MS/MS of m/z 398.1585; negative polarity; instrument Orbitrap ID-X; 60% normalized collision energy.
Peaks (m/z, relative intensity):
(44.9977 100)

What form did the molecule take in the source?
[M+HCOO]-
Formula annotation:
C17H19N7O2
Which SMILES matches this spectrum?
Cc1cnn(C2CCCN(C(=O)c3ccnc4c(C(N)=O)cnn34)C2)c1
